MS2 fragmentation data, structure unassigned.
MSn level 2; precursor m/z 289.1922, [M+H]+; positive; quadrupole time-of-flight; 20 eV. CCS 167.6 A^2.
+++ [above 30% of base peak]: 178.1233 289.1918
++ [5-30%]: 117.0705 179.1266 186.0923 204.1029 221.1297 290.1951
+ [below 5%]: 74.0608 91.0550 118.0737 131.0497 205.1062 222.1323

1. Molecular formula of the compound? C17H24N2O2
2. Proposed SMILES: CC(NC(=O)N1CCOC(Cc2ccccc2)C1)C1CC1
